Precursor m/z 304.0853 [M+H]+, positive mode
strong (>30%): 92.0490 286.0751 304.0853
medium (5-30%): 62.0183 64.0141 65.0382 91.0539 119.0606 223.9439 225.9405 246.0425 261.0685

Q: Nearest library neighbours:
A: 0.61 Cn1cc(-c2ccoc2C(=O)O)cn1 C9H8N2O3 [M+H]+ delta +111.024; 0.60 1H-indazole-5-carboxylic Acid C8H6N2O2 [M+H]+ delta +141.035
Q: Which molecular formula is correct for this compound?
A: C15H14ClN3O2
Q: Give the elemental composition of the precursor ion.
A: C15H15ClN3O2+
Q: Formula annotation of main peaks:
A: 286.0751 C15H13ClN3O+; 246.0425 C12H9ClN3O+; 119.0606 C7H7N2+; 92.0490 C6H6N+; 91.0539 C7H7+
Q: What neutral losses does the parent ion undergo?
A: H2O (water) to 286.0751
Q: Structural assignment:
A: COc1ccc(Cl)cc1NC(=O)c1cc(C2CC2)ncn1
Q: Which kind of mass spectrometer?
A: Orbitrap ID-X
Q: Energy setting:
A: NCE 20/30/60 merged
